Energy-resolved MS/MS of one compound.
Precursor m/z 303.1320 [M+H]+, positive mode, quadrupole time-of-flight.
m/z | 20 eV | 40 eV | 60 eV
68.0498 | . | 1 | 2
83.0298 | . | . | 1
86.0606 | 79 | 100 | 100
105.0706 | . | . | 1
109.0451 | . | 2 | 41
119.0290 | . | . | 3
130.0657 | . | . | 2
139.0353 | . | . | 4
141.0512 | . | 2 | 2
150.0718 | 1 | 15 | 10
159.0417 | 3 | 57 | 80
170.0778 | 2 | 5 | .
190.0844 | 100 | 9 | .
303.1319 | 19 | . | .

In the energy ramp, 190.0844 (C9H11F3N+) starts as the base peak and 86.0606 (C4H8NO+) ends as it.
1. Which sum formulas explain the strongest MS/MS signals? 190.0844 C9H11F3N+, 159.0417 C8H6F3+, 150.0718 C9H9FN+, 109.0451 C7H6F+, 86.0606 C4H8NO+
2. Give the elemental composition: C14H17F3N2O2
3. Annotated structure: CN(Cc1ccccc1C(F)(F)F)C(=O)C1COCCN1
4. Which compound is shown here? N-methyl-N-{[2-(trifluoromethyl)phenyl]methyl}morpholine-3-carboxamide
